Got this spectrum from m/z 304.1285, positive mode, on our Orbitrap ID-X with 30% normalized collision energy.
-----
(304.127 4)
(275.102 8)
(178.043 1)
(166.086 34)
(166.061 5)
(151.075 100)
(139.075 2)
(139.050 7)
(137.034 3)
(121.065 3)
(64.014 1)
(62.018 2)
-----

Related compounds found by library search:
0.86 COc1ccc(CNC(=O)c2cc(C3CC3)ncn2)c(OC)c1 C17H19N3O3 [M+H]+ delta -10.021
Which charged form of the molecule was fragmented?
[M+H]+
Neutral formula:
C15H17N3O4
Fragmentation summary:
166.086 C9H12NO2+, 166.061 C7H8N3O2+, 151.075 C9H11O2+, 139.050 C6H7N2O2+, 121.065 C8H9O+
